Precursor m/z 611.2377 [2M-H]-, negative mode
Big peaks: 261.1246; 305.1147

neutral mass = 306.1216
formula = C15H18N2O5
precursor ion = C30H35N4O10-
fragments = 305.1147 C15H17N2O5-, 261.1246 C14H17N2O3-
groups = carboxylic acid, amide, pyridine
smiles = O=C(O)c1cccc(C(=O)NC2CCOC3(CCOC3)C2)n1
name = 6-({2,6-dioxaspiro[4.5]decan-9-yl}carbamoyl)pyridine-2-carboxylic acid
instrument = Bruker timsTOF Pro 2
collision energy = 40 eV
ccs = 249.3
